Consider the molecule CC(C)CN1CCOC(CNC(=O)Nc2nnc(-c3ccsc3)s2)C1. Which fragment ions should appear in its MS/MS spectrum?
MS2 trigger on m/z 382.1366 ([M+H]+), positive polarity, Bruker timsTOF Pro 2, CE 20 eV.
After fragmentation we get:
+++ >30%: 199.145 [C10H19N2O2+]
++ 5-30%: 173.166 [C9H21N2O+] 184.001 [C6H6N3S2+]
+ <5%: 209.980 [C7H4N3OS2+] 382.137 [C16H24N5O2S2+]
